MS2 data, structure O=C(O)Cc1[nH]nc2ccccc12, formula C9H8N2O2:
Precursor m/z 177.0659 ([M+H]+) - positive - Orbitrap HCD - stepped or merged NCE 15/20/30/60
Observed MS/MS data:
**+++ (> 30 %)** 131.0601 [C8H7N2+]
**++ (5–30 %)** 77.0383 [C6H5+]	95.0488	104.0491	177.0660 [C9H9N2O2+]
**+ (≤ 5 %)** 86.0032	103.0539	105.0444
